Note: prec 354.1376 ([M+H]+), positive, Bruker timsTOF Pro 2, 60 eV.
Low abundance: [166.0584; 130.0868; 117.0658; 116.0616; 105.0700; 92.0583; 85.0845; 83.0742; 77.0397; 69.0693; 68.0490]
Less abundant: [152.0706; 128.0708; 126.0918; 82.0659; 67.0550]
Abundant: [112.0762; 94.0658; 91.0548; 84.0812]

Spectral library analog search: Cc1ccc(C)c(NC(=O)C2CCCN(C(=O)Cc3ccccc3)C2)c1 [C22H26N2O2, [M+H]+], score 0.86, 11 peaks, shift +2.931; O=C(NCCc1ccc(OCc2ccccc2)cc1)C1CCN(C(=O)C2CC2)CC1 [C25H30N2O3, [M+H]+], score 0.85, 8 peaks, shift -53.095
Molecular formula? C17H23NO5S
Ion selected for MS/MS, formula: C17H24NO5S+
Fragment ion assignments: 112.0762 C6H10NO+, 91.0548 C7H7+, 84.0812 C5H10N+
Predicted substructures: carboxylic acid; amide; sulfone; benzene ring; piperidine
In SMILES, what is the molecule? O=C(O)C1CCCN(C(=O)CS(=O)(=O)CCCc2ccccc2)C1
Common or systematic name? 1-[2-(3-phenylpropanesulfonyl)acetyl]piperidine-3-carboxylic acid
